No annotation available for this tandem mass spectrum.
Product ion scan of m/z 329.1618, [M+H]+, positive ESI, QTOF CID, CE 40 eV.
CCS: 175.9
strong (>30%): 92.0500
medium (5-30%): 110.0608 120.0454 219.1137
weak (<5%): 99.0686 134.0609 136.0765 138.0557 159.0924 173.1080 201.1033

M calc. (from [M+H]+): 329.1618 - 1.0073 = 328.1545 Da
Filtering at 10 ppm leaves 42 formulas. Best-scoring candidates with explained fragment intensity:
C14H21FN4O4 -0.5 ppm, 100%
C15H25N2O4P -2.0 ppm, 100%
C17H20N4O3 +3.0 ppm, 100%
Coverage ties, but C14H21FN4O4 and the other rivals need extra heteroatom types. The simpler C17H20N4O3 is right (+3.0 ppm; RDBE 10).
Can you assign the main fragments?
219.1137 C12H15N2O2+, loss of C5H6N2O
201.1033 C12H13N2O+, loss of C5H8N2O2
120.0454 C7H6NO+, loss of C10H15N3O2
110.0608 C6H8NO+, loss of C11H13N3O2
92.0500 C6H6N+, loss of C11H15N3O3
Assign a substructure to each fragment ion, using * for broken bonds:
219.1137 *C1C(C)OCCN1C(=O)c1cccc(C)n1
120.0454 *C(=O)c1cccc(C)n1
92.0500 *c1cccc(C)n1
Solution: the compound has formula C17H20N4O3 and SMILES Cc1cccc(C(=O)N2CCOC(C)C2c2nc(C3CC3)no2)n1.
Note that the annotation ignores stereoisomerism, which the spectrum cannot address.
